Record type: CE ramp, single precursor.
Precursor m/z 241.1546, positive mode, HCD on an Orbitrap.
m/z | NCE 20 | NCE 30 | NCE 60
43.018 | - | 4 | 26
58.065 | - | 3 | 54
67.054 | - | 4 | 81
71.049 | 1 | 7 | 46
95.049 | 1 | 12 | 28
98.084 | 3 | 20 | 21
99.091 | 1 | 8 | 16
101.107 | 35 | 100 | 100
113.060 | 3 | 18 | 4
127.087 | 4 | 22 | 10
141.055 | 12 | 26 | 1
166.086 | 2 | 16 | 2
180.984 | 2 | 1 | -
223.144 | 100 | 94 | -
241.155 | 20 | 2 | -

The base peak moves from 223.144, C12H19N2O2+, at the lowest energy to 101.107, C5H13N2+, at the highest.
Ionized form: [M+H]+. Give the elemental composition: C12H20N2O3. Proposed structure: CN1CCN(C(=O)C2C(C(=O)O)C2(C)C)CC1.
